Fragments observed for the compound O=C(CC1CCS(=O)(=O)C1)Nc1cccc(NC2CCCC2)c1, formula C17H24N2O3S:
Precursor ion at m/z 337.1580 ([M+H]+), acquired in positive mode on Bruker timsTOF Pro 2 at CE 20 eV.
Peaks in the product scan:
m/z (Th) = 109.076 161.028 177.139 251.086 269.096 337.159
Intensity = 17 27 3 3 100 44
ann = [C6H9N2+] [C6H9O3S+] [C11H17N2+] [C12H15N2O2S+] [C12H17N2O3S+] [C17H25N2O3S+]
